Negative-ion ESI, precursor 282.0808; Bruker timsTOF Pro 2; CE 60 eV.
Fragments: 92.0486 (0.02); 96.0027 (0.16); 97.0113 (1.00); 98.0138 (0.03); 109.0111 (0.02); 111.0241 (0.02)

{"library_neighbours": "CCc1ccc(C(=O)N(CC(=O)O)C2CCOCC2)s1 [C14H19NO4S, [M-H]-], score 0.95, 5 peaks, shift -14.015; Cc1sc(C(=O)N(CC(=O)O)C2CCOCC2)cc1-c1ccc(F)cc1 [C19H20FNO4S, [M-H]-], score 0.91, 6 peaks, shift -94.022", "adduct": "[M-H]-", "formula": "C13H17NO4S", "fragments": "97.0113 C5H5S-, 96.0027 C5H4S-", "groups": "carboxylic acid; amide; thiophene", "smiles": "Cc1ccc(C(=O)N(CC(=O)O)C2CCOCC2)s1", "name": "2-[1-(5-methylthiophen-2-yl)-N-(oxan-4-yl)formamido]acetic acid"}
